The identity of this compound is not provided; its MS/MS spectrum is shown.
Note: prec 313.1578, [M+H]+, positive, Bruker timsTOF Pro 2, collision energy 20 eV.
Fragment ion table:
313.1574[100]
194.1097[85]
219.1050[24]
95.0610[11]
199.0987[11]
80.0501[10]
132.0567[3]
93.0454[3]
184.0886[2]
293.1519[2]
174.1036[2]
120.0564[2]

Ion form [M+H]+; neutral M computed as 313.1578 - 1.0073 = 312.1505.
Of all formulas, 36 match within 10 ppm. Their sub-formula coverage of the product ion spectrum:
C13H18F2N6O -1.6 ppm, 93%
C16H17FN6 +2.1 ppm, 100%
C9H25N6O2PS +2.5 ppm, 94%
C13H21FN6S -8.7 ppm, 92%
Since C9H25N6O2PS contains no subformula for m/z 293.1519, and C16H17FN6 yields C16H17N6+, the latter is preferred.
C16H17FN6 is favoured by the fragmentation data (+2.1 ppm; RDBE 11).
Subformula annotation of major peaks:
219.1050 C11H12FN4+, loss of C5H6N2
199.0987 C11H11N4+, loss of C5H7FN2
194.1097 C10H13FN3+, loss of C6H5N3
95.0610 C5H7N2+, loss of C11H11FN4
80.0501 C5H6N+, loss of C11H12FN5
Conclusion: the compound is N(CC1CC(F)CN1Cc1cncnc1)c1ncccc1C#N, formula C16H17FN6.
